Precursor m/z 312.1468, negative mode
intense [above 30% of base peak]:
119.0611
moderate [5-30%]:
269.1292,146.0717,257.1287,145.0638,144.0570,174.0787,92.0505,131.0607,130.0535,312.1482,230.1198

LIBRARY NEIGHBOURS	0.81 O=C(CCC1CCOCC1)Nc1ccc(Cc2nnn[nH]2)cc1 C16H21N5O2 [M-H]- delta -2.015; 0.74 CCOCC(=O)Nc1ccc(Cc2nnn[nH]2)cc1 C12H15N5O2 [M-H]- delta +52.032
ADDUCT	[M-H]-
NEUTRAL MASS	313.1539
FORMULA	C16H19N5O2
PRECURSOR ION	C16H18N5O2-
FRAGMENTS	174.0787 C8H8N5-, 145.0638 C10H9O-, 144.0570 C8H6N3-
SMILES	O=C(Nc1ccc(Cc2nnn[nH]2)cc1)C1CC12CCOCC2
INSTRUMENT	Bruker timsTOF Pro 2
COLLISION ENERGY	40 eV
CCS	183.3
